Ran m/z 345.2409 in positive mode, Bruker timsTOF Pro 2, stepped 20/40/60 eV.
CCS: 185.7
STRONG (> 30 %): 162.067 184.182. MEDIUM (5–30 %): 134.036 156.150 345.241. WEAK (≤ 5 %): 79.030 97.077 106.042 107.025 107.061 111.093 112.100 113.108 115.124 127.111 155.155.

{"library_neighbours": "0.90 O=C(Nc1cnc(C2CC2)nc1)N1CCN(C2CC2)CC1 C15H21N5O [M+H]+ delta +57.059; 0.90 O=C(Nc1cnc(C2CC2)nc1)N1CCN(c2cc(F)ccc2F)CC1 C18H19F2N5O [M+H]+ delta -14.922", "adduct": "[M+H]+", "formula": "C18H28N6O", "precursor_ion": "C18H29N6O+", "smiles": "CCN1CCN(C2CCN(C(=O)Nc3cnc(C4CC4)nc3)C2)CC1"}
